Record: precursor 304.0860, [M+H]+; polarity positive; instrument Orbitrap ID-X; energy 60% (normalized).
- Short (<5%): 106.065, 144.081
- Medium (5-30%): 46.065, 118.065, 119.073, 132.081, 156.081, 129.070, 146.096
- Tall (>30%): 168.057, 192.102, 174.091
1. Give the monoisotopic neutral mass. 303.0793
2. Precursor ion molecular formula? C14H20Cl2NO2+
3. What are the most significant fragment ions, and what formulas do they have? 192.102 C11H14NO2+, 174.091 C11H12NO+, 168.057 C9H11ClN+
4. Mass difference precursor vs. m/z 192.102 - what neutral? C3H6Cl2
5. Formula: C14H19Cl2NO2
6. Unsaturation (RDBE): 5
7. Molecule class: Nitrogen mustard compounds
8. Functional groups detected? carboxylic acid, aniline nitrogen, benzene ring
9. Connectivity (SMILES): O=C(O)CCCc1ccc(N(CCCl)CCCl)cc1
10. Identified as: chlorambucil
